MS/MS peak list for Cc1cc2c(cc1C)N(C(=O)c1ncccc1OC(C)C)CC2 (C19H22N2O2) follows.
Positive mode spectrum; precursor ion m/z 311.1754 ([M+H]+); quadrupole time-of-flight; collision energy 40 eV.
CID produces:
# MID (5-30%)
112.040, 122.025 [C6H4NO2+], 122.061 [C7H8NO+], 133.089 [C9H11N+], 146.061 [C9H8NO+], 147.105 [C10H13N+]
# HIGH (>30%)
94.030 [C5H4NO+], 148.113 [C10H14N+]
